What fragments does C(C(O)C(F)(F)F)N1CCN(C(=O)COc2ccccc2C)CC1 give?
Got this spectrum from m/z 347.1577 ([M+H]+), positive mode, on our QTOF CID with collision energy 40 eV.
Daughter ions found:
MZ:91.055; ab:100 | MZ:121.065; ab:100 | MZ:142.048; ab:92 | MZ:156.064; ab:58 | MZ:168.064; ab:91 | MZ:197.091; ab:25 | MZ:199.106; ab:58 | MZ:211.106; ab:25
Ion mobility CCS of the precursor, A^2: 174.5
